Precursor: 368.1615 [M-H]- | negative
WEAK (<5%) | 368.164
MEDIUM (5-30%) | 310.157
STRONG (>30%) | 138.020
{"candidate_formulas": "C20H23N3O4 (-0.2 ppm), C21H24FN3S (+3.5 ppm), C14H32N3O2PS2 (+3.8 ppm), C10H24FN9O3S (-5.2 ppm); 66 CHNOPSFCl formulas within 10 ppm", "formula": "C20H23N3O4", "fragments": "310.157 C18H20N3O2-, 138.020 C6H4NO3-", "rdbe": "11", "groups": "amide, tertiary amine, nitro, benzene ring, piperidine", "smiles": "O=C(COc1ccc([N+](=O)[O-])cc1)NC1CCCN(Cc2ccccc2)C1", "instrument": "Bruker timsTOF Pro 2", "collision_energy": "20 eV", "ccs": "191.9"}
